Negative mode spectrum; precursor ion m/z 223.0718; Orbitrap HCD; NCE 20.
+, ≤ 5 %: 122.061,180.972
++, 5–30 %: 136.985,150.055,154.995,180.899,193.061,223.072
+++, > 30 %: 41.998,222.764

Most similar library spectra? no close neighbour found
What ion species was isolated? [M-H]-
What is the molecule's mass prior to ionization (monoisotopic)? 224.0797
Which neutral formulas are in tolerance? C5H13ClN6O2 (+1.0 ppm), C8H14F2N2OS (-1.8 ppm), C10H12N2O4 (-2.8 ppm), C11H13FN2S (+3.3 ppm); 5 CHNOPSFCl formulas within 5 ppm
Formula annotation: C10H12N2O4
